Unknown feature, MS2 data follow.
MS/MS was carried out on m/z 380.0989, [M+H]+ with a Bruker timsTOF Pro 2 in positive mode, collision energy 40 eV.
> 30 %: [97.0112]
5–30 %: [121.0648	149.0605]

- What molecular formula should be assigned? C18H21NO4S2
- Elucidated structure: CCOc1cccc(C(=O)N(Cc2cccs2)C2CCS(=O)(=O)C2)c1
